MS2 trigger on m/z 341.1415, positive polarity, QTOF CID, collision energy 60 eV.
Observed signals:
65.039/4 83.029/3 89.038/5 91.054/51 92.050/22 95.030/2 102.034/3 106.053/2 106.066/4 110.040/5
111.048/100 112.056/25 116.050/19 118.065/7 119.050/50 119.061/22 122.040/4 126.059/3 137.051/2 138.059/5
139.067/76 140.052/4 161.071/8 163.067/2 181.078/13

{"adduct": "[M+H]+", "formula": "C18H17FN4O2", "smiles": "CC(=O)Nc1ccc(F)c(NCc2nnc(-c3ccccc3C)o2)c1", "name": "N-[4-fluoro-3-({[5-(2-methylphenyl)-1,3,4-oxadiazol-2-yl]methyl}amino)phenyl]acetamide"}
